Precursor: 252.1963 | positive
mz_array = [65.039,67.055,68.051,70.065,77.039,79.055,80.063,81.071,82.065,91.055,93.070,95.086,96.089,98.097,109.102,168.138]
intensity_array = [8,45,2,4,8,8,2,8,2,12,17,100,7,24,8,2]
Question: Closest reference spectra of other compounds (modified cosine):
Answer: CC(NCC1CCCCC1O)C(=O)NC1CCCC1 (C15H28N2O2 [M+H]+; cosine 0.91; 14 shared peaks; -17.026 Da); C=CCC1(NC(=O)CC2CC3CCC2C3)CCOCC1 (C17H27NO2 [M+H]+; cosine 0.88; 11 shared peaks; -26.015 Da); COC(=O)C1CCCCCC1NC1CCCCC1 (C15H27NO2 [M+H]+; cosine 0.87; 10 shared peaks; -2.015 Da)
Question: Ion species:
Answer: [M+H]+
Question: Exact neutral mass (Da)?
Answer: 251.1885
Question: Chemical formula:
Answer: C15H25NO2
Question: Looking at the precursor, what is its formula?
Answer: C15H26NO2+
Question: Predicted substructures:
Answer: amide; alcohol
Question: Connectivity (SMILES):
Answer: N(C)(C(=O)CC1CC2CCC1C2)C1(CO)CCC1
Question: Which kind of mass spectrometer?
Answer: Bruker timsTOF Pro 2
Question: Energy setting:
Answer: 60 eV
Question: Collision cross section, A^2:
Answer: 162.7
